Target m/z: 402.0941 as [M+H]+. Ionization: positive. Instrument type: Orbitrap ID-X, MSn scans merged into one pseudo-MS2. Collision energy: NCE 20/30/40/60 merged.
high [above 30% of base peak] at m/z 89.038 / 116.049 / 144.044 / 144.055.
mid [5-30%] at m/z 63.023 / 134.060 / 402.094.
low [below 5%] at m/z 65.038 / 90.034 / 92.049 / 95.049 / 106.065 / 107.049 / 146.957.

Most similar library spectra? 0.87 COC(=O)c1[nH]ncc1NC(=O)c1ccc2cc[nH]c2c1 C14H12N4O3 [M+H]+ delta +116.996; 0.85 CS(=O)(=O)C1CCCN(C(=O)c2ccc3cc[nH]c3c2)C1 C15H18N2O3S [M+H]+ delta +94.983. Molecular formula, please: C19H19N3O3S2. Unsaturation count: 12. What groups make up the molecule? amide; sulfonamide; benzene ring; indole; piperidine; pyrrolidine; thiophene. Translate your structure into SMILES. O=C(c1ccc2cc[nH]c2c1)N1CC2CC1CC2NS(=O)(=O)c1cccs1.
